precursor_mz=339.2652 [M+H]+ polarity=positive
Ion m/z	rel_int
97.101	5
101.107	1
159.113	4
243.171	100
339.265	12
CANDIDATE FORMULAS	C12H34N8OS (+0.9 ppm), C19H34N2O3 (+2.9 ppm), C17H36F2N2S (+3.5 ppm); 13 CHNOPSFCl formulas within 10 ppm
FORMULA	C19H34N2O3
FRAGMENTS	243.171 C12H23N2O3+; 159.113 C7H15N2O2+; 97.101 C7H13+
SMILES	C1CCC(C)C(OCC(=O)N2CCCN(C(=O)C(C)(C)C)CC2)C1
INSTRUMENT	Bruker timsTOF Pro 2
COLLISION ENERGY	20 eV
CCS	182.0
